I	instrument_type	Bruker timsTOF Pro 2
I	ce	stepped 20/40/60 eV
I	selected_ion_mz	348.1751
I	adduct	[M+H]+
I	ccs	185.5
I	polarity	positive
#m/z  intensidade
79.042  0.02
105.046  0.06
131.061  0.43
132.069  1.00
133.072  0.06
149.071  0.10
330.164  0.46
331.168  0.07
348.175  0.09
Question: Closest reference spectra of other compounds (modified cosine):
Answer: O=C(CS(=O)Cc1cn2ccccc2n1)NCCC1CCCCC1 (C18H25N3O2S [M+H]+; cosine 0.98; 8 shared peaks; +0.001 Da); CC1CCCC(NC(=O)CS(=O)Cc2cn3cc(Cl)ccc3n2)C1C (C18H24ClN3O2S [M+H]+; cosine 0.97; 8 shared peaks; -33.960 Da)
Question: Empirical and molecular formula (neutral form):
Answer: C18H25N3O2S
Question: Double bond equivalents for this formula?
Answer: 8
Question: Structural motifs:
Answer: amide; pyridine; imidazole
Question: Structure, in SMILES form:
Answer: CC1CCCC(NC(=O)CS(=O)Cc2cn3ccccc3n2)C1C
